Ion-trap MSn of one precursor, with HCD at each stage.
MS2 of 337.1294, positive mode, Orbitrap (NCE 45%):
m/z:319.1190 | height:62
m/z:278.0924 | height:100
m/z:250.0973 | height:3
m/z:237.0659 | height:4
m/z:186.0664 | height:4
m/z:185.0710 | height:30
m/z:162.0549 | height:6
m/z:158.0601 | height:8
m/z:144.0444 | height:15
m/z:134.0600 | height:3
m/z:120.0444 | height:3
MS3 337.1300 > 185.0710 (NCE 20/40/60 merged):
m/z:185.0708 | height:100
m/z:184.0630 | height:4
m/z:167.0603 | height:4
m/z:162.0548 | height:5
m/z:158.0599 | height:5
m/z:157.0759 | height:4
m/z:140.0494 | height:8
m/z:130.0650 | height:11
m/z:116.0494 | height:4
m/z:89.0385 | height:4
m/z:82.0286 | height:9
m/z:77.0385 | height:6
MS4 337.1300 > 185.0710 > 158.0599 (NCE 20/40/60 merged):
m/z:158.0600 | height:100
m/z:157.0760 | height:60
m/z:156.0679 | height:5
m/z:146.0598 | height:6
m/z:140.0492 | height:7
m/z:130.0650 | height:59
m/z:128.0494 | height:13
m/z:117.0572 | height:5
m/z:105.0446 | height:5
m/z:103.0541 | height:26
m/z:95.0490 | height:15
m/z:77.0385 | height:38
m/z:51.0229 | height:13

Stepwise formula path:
C18H17N4O3+ -(C7H8N2O2)-> C11H9N2O+ -(CHN)-> C10H8NO+
1. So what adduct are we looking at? [M+H]+
2. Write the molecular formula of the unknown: C18H16N4O3
3. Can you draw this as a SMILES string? Cc1cc(Nc2ccccc2C(=O)O)nc(Nc2cccc(O)c2)n1
